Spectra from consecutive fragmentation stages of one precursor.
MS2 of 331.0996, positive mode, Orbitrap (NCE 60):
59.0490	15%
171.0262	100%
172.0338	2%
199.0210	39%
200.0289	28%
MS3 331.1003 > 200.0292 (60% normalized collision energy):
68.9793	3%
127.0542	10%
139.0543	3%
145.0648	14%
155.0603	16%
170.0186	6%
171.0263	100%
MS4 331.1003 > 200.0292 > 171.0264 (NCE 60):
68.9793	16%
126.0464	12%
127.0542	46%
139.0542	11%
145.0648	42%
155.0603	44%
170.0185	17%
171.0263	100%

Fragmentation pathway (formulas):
C18H19O4S+ -(C6H11O3)-> C12H8OS+ -(CHO)-> C11H7S+
1. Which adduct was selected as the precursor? [M+H]+
2. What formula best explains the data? C18H18O4S
3. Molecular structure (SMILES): CCOC(=O)C(C)(C)Oc1cccc2c3ccccc3[s+]([O-])c12
